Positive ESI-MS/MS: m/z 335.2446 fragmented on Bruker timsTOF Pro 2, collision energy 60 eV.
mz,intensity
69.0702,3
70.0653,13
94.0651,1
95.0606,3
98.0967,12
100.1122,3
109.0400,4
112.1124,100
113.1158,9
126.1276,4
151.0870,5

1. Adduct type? [M+H]+
2. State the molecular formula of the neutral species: C18H30N4O2
3. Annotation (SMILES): CC1CCN(C(=O)C(C)NCC2CCOC2c2cnn(C)c2)CC1
